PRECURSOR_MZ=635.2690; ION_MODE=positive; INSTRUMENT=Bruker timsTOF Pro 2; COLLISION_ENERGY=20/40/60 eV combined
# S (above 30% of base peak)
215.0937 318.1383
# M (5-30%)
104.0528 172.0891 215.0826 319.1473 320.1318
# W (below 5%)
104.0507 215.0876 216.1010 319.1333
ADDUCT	[2M+H]+
FORMULA	C15H19N5OS
SMILES	CC(NC(=O)N1CCSCC1)c1ccc(-n2cncn2)cc1
NAME	N-{1-[4-(1H-1,2,4-triazol-1-yl)phenyl]ethyl}thiomorpholine-4-carboxamide
